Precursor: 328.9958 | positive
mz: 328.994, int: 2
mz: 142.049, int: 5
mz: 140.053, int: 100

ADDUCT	[M+H]+
NEUTRAL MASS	327.9881
FORMULA	C12H13BrN2O2S
SMILES	Cc1cnc(C(C)(C)NC(=O)c2ccc(Br)o2)s1
INSTRUMENT	Bruker timsTOF Pro 2
COLLISION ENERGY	20 eV
CCS	164.7
